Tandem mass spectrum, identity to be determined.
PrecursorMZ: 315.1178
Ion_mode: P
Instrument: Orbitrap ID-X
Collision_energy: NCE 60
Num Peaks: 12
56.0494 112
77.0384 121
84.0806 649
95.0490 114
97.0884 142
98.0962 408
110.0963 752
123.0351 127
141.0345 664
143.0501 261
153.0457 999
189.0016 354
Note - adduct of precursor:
[M+H]+
Best-fit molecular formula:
C14H19FN2O3S
Deduced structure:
COc1ccc(S(=O)(=O)N2CC(N3CCCC3)C2)cc1F
